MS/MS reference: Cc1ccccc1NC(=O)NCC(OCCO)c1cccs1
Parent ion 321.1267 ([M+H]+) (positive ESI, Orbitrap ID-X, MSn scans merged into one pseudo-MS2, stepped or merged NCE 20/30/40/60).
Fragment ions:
m/e: 44.979,53.039,55.054,65.038,66.046,67.042,80.049,82.065,92.049,93.057,97.011,99.026,109.011,126.037,183.113,259.090
Intensity: 4,6,8,28,7,13,3,16,6,38,41,40,3,100,2,29
